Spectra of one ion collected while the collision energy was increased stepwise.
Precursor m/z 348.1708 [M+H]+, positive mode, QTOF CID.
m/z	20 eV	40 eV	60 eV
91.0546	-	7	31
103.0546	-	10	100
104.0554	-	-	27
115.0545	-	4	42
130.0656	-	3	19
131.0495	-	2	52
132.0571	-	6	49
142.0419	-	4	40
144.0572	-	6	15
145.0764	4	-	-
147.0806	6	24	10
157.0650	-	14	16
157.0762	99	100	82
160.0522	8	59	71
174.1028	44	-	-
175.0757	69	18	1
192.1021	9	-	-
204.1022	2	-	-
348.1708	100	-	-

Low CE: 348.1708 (C21H22N3O2+) most intense. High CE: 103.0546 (C8H7+) most intense.
{"fragments": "175.0757 C11H11O2+; 174.1028 C10H12N3+; 160.0522 C8H6N3O+; 157.0762 C10H9N2+; 157.0650 C11H9O+; 147.0806 C10H11O+; 144.0572 C8H6N3+; 142.0419 C8H4N3+", "formula": "C21H21N3O2", "smiles": "COc1ccc(C2CC2C(=O)NCc2ncc(-c3ccccc3)[nH]2)cc1"}
